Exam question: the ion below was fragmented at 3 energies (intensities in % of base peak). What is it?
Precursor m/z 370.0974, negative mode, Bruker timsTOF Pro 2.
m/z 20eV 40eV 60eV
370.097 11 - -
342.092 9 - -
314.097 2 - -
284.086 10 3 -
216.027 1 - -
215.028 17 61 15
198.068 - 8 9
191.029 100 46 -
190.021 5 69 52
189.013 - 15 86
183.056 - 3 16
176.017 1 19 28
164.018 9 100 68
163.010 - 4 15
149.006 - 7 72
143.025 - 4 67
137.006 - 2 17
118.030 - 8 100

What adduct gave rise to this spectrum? [M-H]-. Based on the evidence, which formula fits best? C17H17N5O3S. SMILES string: CC1(Cn2cc(C(=O)Nc3nc(-c4cccc(O)c4)cs3)nn2)COC1.
